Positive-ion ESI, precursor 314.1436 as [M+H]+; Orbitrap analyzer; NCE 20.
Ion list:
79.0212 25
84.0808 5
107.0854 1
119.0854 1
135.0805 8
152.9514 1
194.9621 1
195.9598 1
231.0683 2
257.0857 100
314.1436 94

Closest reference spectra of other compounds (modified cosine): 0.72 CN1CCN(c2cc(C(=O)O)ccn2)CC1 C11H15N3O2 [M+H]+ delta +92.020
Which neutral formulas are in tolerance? C10H18F3N5O3 (+0.5 ppm), C16H19N5S (+0.7 ppm), C14H26Cl2FNO (-3.9 ppm), C13H17F2N5O2 (+4.1 ppm); 15 CHNOPSFCl formulas within 5 ppm
Which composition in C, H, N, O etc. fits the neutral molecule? C16H19N5S
RDBE: 10
Chemical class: Organoheterocyclic compounds > Diazinanes > Piperazines
Best-matching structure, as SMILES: Cc1nc(N2CCN(C)CC2)nc2c1Nc1ccccc1S2
